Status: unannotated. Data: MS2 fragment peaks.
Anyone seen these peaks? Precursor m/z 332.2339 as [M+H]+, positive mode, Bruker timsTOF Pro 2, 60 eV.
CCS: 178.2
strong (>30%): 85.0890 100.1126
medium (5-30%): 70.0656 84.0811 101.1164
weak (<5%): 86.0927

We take [M+H]+, so the intact neutral weighs 332.2339 - 1.0073 = 331.2266 Da.
For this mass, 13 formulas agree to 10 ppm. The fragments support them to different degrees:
C12H29N9S -0.1 ppm, 94%
C19H29N3O2 +2.0 ppm, 94%
C14H30ClN7 +4.5 ppm, 94%
C14H27F2N7 -9.0 ppm, 94%
C17H28F3N3 +9.3 ppm, 94%
Fragment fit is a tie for C19H29N3O2 and C12H29N9S. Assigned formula C19H29N3O2 (+2.0 ppm, RDBE 7).
Sub-formulas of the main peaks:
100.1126 C6H14N+, loss of C13H16N2O2
85.0890 C5H11N+, loss of C14H19N2O2
84.0811 C5H10N+, loss of C14H20N2O2
70.0656 C4H8N+, loss of C15H22N2O2; pyrrolinium (proline/pyrrolidine immonium)
Product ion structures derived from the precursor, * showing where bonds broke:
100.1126 *C(C(C)C)N(C)C
The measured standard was (2R)-2-(dimethylamino)-3-methyl-N-[(1-methyl-5-oxo-2-phenylpyrrolidin-3-yl)methyl]butanamide (C19H29N3O2), SMILES CC(C)C(C(=O)NCC1CC(=O)N(C)C1c1ccccc1)N(C)C.
